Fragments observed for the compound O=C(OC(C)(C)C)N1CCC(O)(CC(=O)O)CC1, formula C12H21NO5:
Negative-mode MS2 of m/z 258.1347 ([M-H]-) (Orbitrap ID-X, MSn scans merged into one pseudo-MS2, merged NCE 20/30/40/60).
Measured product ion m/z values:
41.0027   6 <C2HO-> / 41.9979   11 <CNO-> / 57.0339   9 / 59.0132   100 <C2H3O2-> / 73.0651   4 / 158.0814   19 / 258.1326   94
